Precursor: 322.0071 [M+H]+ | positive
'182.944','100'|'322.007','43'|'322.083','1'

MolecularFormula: C14H12BrNO3
SMILES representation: c1c(OC(=O)c2ccccc2Br)cc(C)n(C)c1=O
Instrument: Orbitrap ID-X
CE: NCE 20
